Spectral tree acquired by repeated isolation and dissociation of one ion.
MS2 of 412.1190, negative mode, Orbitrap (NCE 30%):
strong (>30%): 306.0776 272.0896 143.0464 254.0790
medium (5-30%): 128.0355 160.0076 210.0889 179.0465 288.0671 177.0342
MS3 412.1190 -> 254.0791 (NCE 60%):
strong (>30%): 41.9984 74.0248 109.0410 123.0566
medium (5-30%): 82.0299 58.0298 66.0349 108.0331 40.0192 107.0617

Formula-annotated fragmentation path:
C17H22N3O7S- -(C7H10O2S)-> C10H12N3O5-
Adduct	[M-H]-
Formula	C17H23N3O7S
Class	Organic acids and derivatives > Carboxylic acids and derivatives
Smiles	NC(CCC(=O)NC(CSCc1ccc(O)cc1)C(=O)NCC(=O)O)C(=O)O
Name	S-(4-Hydroxybenzyl)glutathione
Reported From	Gastrodia elata
